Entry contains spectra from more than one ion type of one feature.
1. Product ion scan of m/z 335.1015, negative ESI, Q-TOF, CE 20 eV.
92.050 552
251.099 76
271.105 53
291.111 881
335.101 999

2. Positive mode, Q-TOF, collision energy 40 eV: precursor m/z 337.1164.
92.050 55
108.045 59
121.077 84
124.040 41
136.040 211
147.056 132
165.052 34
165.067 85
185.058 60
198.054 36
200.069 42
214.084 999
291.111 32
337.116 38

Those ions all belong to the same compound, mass 336.1088 from 335.1015 as [M-H]-, 336.1091 from 337.1164 as [M+H]+.
{"formula": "C17H15F3N2O2", "fragments": "from the [M-H]- precursor, 291.111 C16H14F3N2-, 271.105 C16H13F2N2-, 251.099 C16H12FN2-, 92.050 C6H6N-", "smiles": "O=C(O)c1cccnc1CN1CCc2ccc(C(F)(F)F)cc2C1"}
